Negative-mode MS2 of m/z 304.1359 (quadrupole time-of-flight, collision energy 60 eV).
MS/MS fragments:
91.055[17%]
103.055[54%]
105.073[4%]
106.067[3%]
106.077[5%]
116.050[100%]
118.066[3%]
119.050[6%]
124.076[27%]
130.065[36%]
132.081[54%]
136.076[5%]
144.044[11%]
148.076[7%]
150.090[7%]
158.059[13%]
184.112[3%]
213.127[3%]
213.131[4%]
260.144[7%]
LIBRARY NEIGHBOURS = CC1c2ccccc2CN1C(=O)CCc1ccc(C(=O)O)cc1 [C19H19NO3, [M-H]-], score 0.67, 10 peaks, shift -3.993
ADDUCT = [M-H]-
NEUTRAL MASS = 305.1427
FORMULA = C17H20FNO3
SMILES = O=C(O)c1ccc2c(c1)CN(C(=O)C1CCCC(F)C1)CC2
